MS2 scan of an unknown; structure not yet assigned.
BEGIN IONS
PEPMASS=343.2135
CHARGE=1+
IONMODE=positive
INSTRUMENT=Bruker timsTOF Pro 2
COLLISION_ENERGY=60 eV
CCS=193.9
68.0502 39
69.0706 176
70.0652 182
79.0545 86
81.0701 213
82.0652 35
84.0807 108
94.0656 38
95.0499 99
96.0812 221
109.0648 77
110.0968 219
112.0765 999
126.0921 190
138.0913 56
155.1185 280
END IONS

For [M+H]+ the neutral molecule weighs 343.2135 - 1.0073 = 342.2062.
For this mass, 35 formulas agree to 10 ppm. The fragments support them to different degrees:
C16H27FN4O3 -1.4 ppm, 100%
C19H26N4O2 +1.9 ppm, 100%
C17H31N2O3P -2.9 ppm, 100%
C18H31ClN2O2 -3.5 ppm, 100%
Rather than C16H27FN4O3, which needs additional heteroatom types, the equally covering C19H26N4O2 is selected (+1.9 ppm, RDBE 9).
Proposed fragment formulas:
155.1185 C8H15N2O+, loss of C11H12N2O
126.0921 C7H12NO+, loss of C12H15N3O
112.0765 C6H10NO+, loss of C13H17N3O
110.0968 C7H12N+, loss of C12H15N3O2
96.0812 C6H10N+, loss of C13H17N3O2
84.0807 C5H10N+, loss of C14H17N3O2; tetrahydropyridinium (piperidine type)
81.0701 C6H9+, loss of C13H18N4O2
70.0652 C4H8N+, loss of C15H19N3O2
69.0706 C5H9+, loss of C14H18N4O2
Possible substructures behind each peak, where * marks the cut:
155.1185 *CN1CCC(CC(N)=O)CC1
110.0968 *CC1CCN(C*)CC1
84.0807 *C1CCN(*)CC1
Confirmed: CC(C)c1ccc(-c2noc(CN3CCC(CC(N)=O)CC3)n2)cc1 (C19H26N4O2).
